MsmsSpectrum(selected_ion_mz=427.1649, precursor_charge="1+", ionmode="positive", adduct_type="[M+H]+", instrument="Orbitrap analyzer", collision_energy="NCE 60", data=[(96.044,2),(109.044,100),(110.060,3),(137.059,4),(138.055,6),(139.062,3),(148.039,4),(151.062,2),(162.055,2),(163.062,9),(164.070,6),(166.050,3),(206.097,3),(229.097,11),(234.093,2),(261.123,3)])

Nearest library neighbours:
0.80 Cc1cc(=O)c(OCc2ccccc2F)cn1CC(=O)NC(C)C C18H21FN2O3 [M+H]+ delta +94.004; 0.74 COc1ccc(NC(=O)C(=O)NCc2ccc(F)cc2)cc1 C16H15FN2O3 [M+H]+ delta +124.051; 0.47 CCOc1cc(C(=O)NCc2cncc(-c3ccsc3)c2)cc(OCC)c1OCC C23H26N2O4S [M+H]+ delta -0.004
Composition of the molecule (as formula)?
C23H23FN2O5
Give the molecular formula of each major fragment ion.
261.123 C14H17N2O3+, 206.097 C12H13FNO+, 164.070 C9H10NO2+, 163.062 C9H9NO2+, 148.039 C8H6NO2+, 138.055 C7H8NO2+, 137.059 C8H9O2+, 109.044 C7H6F+
Tentative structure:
COc1ccc(NC(=O)Cn2cc(OCc3ccccc3F)c(=O)cc2C)c(OC)c1
